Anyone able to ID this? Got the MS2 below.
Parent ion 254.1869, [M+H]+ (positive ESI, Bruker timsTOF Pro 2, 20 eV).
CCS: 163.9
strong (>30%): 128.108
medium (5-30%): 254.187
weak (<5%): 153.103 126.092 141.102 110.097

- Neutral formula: C13H23N3O2
- Which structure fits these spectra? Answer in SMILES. CC(C)(C)c1nc(CN2CCC(CO)CC2)no1
- Name: {1-[(5-tert-butyl-1,2,4-oxadiazol-3-yl)methyl]piperidin-4-yl}methanol
